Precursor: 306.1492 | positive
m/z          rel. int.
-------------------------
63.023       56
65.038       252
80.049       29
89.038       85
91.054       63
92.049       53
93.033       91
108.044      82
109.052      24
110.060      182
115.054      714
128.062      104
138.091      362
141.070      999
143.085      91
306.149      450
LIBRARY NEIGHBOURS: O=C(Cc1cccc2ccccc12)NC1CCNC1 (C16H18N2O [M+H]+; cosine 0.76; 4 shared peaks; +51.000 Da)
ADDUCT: [M+H]+
CANDIDATE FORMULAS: C20H19NO2 (+1.1 ppm), C12H23N3O4S (+3.3 ppm), C9H22ClF2N5O2 (-3.6 ppm); 15 CHNOPSFCl formulas within 5 ppm
FORMULA: C20H19NO2
FRAGMENTS: 141.070 C11H9+; 138.091 C8H12NO+; 128.062 C10H8+; 110.060 C6H8NO+; 65.038 C5H5+
SMILES: CCOc1ccc(NC(=O)Cc2cccc3ccccc23)cc1
INSTRUMENT: Orbitrap ID-X, MSn scans merged into one pseudo-MS2
COLLISION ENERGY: merged NCE 20/30/40/60
